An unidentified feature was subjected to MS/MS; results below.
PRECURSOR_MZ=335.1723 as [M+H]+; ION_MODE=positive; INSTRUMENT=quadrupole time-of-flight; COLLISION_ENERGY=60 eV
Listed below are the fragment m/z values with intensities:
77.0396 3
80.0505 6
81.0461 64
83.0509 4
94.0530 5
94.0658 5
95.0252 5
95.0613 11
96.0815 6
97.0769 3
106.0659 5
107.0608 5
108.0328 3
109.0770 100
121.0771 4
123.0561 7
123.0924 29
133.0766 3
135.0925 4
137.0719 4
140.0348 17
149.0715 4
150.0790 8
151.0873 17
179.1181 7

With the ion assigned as [M+H]+, the free molecule has mass 335.1723 - 1.0073 = 334.1650.
Entry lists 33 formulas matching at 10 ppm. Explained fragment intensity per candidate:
C16H22N4O4 +2.7 ppm, 99%
C14H24F2N4OS +3.4 ppm, 99%
C10H23N8O3P +5.8 ppm, 99%
C11H20F2N8O2 -8.1 ppm, 99%
Fragment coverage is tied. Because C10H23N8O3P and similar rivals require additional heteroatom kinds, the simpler C16H22N4O4 is chosen (+2.7 ppm; RDBE 8).
Fragment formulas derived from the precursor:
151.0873 C8H11N2O+, loss of C8H12N2O3
150.0790 C8H10N2O+, loss of C8H13N2O3
140.0348 C6H6NO3+, loss of C10H17N3O
123.0924 C7H11N2+, loss of C9H12N2O4
109.0770 C6H9N2+, loss of C10H14N2O4
95.0613 C5H7N2+, loss of C11H16N2O4
81.0461 C4H5N2+, loss of C12H18N2O4
Assign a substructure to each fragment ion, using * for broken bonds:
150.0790 *C1CCCOC1c1cnn(*)c1
140.0348 *C(=O)c1cc(COC)on1
109.0770 *C(*)c1cnn(CC)c1
95.0613 *c1cnn(CC)c1
Which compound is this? N-[(2R,3S)-2-(1-ethyl-1H-pyrazol-4-yl)oxan-3-yl]-5-(methoxymethyl)-1,2-oxazole-3-carboxamide, C16H22N4O4, SMILES CCn1cc(C2OCCCC2NC(=O)c2cc(COC)on2)cn1.
